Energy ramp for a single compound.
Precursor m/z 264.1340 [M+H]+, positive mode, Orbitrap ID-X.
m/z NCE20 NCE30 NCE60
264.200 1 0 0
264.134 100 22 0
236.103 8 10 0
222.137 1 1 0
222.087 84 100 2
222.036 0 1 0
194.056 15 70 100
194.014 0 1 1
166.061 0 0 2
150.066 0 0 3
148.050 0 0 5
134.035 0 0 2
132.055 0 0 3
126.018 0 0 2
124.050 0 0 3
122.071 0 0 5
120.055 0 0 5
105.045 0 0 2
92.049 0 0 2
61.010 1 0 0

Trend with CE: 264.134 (C13H18N3O3+) dominant early, 194.056 (C8H8N3O3+) dominant late.
Interpreted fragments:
236.103 C11H14N3O3+; 222.087 C10H12N3O3+; 194.056 C8H8N3O3+
What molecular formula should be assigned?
C13H17N3O3
Top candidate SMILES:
CCOC(=O)c1cc(=O)[nH]c2c1c(C)nn2C(C)C
